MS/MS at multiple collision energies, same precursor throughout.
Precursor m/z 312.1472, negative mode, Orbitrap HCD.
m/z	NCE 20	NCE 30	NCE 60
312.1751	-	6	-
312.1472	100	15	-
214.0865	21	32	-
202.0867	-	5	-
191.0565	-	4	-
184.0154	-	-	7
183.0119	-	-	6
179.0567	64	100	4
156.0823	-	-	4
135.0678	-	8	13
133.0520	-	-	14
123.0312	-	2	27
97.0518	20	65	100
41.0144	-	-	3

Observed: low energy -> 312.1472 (C16H18N5O2-) base peak; high energy -> 97.0518 (C3H5N4-) base peak.
Adduct	[M-H]-
Fragments	214.0865 C13H12NO2-; 179.0567 C7H7N4O2-; 135.0678 C6H7N4-; 133.0520 C6H5N4-; 123.0312 C4H3N4O-; 97.0518 C3H5N4-
Formula	C16H19N5O2
Smiles	c1cccc(CC)c1N1CC(C(=O)Nc2n[nH]c(C)n2)CC1=O
